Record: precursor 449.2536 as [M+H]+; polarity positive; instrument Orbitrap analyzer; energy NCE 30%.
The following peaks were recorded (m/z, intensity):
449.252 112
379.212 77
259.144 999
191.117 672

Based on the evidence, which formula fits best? C26H32N4O3. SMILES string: c1(N2CC(C(=O)N3CCN(c4cccc(C)c4)CC3)CC2=O)cccc(NC(=O)C(C)C)c1. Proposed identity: 2-METHYL-N-(3-{4-[4-(3-METHYLPHENYL)PIPERAZINE-1-CARBONYL]-2-OXOPYRROLIDIN-1-YL}PHENYL)PROPANAMIDE.
